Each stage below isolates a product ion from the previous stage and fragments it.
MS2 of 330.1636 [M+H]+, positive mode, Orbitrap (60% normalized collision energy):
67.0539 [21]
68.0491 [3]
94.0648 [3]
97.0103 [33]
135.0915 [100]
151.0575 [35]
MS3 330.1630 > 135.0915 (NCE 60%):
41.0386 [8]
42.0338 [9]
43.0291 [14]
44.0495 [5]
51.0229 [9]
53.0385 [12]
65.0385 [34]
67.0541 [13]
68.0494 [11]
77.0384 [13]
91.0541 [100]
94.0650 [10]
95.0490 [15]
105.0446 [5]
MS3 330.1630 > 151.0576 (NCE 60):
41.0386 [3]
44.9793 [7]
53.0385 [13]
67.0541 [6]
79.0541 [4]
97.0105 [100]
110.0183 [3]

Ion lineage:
C18H24N3OS+ -(C10H13NOS)-> C8H11N2+
C18H24N3OS+ -(C9H13N3O)-> C9H11S+
Question: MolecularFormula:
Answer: C18H23N3OS
Question: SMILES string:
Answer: n1(C)nc(CNC(=O)C2(c3cccs3)CCCC2)cc1C1CC1
